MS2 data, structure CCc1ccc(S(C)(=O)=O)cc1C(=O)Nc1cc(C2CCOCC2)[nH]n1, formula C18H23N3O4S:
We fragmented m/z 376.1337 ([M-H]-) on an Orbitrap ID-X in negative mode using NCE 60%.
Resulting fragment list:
strong (>30%): 162.0667 [C8H8N3O-] 192.0773 [C9H10N3O2-]
medium (5-30%): 78.9855 [CH3O2S-] 147.0433 [C7H5N3O-] 155.0168 [C7H7O2S-] 174.0668 [C9H8N3O-] 240.1138 [C14H14N3O-]
weak (<5%): 63.9620 [O2S-]
